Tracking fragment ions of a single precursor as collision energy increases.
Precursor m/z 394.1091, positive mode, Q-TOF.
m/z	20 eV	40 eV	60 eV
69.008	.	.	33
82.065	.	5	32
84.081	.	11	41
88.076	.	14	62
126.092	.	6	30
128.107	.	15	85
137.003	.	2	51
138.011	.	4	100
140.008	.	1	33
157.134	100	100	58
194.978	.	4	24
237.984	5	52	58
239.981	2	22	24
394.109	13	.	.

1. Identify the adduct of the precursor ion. [M+H]+
2. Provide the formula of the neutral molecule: C17H20ClN5O2S
3. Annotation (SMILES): CN1CCOC2CCN(C(=O)Nc3nnc(-c4cccc(Cl)c4)s3)CC21
